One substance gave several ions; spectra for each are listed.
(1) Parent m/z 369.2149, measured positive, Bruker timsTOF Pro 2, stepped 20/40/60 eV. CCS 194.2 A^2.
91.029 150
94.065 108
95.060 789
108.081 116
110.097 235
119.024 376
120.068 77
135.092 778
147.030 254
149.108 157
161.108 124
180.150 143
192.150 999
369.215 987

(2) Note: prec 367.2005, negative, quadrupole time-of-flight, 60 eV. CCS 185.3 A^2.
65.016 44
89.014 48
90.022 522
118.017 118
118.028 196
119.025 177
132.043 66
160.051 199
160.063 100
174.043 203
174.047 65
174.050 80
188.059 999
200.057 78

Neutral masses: 368.2076 from 369.2149 as [M+H]+, 368.2078 from 367.2005 as [M-H]-.
{"formula": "C18H24N8O", "fragments": "from the [M+H]+ precursor, 192.150 C11H18N3+; 147.030 C6H3N4O+; 135.092 C8H11N2+; 110.097 C7H12N+; 95.060 C5H7N2+", "smiles": "CN(CC1CCCN(C)C1c1cnn(C)c1)C(=O)c1cnc2[nH]nnc2c1"}
